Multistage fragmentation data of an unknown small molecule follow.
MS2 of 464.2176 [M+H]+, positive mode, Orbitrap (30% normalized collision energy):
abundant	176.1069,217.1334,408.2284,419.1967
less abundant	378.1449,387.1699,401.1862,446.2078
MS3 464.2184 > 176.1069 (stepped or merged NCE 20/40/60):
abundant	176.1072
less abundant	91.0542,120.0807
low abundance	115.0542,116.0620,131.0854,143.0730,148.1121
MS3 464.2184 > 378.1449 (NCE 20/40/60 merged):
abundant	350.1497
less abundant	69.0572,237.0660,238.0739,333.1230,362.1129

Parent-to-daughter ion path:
C26H30N3O5+ -(C15H16N2O4)-> C11H14NO+
C26H30N3O5+ -(C5H10O)-> C21H20N3O4+
FORMULA	C26H29N3O5
SMILES	CC1(C)C=Cc2c(ccc3c2[N+]([O-])=C2C3(O)CC34NC(=O)C5(CCCN5C3=O)CC4C2(C)C)O1
NAME	(-)-Notoamide U
MAIN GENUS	Aspergillus
